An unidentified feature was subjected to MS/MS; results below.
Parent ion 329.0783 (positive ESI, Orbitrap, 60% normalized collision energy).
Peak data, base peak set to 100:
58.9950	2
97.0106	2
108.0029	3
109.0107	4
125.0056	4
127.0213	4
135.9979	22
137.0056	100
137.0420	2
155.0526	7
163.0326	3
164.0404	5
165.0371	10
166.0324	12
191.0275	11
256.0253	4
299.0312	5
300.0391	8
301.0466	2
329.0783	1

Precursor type [M+H]+; M(neutral) = 329.0783 - 1.0073 = 328.0710 Da.
Of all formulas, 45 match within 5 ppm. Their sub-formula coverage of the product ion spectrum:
C14H17FN2O2S2 -1.6 ppm, 91%
C11H15F3N2O4S +1.7 ppm, 93%
C17H16N2OS2 +1.9 ppm, 100%
Fragment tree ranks C17H16N2OS2 first (+1.9 ppm, RDBE 11).
Fragment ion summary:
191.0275 C9H7N2OS+, loss of C8H10S
166.0324 C8H8NOS+, loss of C9H9NS
165.0371 C9H9OS+, loss of C8H8N2S
137.0056 C7H5OS+, loss of C10H12N2S
135.9979 C7H4OS+, loss of C10H13N2S
Substructures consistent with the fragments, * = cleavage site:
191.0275 *C(=O)Nc1ccc2nc(C)sc2c1
166.0324 *CSc1cccc(C(=O)N*)c1
165.0371 *C(=O)c1cccc(SCC)c1
137.0056 *Sc1cccc(C(*)=O)c1
Formula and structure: C17H16N2OS2; CCSc1cccc(C(=O)Nc2ccc3nc(C)sc3c2)c1
